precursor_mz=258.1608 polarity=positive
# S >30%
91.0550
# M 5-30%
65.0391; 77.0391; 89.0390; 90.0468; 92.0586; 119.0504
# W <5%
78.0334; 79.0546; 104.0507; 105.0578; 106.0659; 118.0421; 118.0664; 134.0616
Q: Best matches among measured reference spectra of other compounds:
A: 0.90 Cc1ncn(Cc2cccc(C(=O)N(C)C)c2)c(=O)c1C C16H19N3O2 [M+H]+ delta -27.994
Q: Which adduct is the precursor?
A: [M+H]+
Q: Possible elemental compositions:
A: C15H19N3O (+2.8 ppm), C13H24NO2P (-3.7 ppm), C14H24ClNO (-4.3 ppm), C9H21F2N3O3 (-6.1 ppm), C10H19F4N3 (+7.8 ppm); 8 CHNOPSFCl formulas within 10 ppm
Q: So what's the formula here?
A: C15H19N3O
Q: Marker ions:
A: 91.0550 = benzyl/tropylium, 77.0391 = phenyl
Q: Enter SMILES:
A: CCNC(=O)c1cccc(Cn2nc(C)cc2C)c1
Q: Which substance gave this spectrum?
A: 3-[(3,5-dimethyl-1H-pyrazol-1-yl)methyl]-N-ethylbenzamide
Q: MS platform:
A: Bruker timsTOF Pro 2
Q: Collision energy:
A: 60 eV
Q: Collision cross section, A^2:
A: 164.6
